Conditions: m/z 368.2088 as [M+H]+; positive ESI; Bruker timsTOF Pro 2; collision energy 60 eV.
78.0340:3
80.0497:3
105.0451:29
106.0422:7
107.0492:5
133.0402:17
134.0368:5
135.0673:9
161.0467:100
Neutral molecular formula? C20H25N5O2
What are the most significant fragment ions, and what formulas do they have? 161.0467 C7H5N4O+, 135.0673 C6H7N4+, 107.0492 C7H7O+, 78.0340 C5H4N+
Neutral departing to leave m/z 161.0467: C13H21NO
Any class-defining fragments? 107.0492 = hydroxybenzyl
Which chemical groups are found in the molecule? phenol, urea, benzene ring, pyridine, pyrazole
Top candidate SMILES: CC(CCc1ccc(O)cc1)NC(=O)Nc1cnc2c(cnn2C(C)C)c1
